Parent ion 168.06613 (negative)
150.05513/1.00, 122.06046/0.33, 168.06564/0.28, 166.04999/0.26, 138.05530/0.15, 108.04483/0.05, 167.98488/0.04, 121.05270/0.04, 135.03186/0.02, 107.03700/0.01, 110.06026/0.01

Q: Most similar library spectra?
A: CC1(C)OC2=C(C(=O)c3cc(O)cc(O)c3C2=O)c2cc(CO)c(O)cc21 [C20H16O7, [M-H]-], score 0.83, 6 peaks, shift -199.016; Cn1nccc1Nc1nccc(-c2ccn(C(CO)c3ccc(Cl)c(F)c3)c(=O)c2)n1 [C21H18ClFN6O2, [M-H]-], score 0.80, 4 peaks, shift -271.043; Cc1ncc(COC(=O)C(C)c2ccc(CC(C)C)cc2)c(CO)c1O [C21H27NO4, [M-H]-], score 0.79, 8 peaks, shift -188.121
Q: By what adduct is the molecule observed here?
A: [M-H]-
Q: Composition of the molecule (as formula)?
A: C8H11NO3
Q: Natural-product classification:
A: Alkaloids / Nicotinic acid alkaloids / Pyridine alkaloids
Q: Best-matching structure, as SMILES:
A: Cc1ncc(CO)c(CO)c1O
Q: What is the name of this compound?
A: pyridoxine
Q: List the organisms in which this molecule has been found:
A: Homo sapiens, Escherichia coli
Q: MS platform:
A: Orbitrap ID-X
Q: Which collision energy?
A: NCE 20
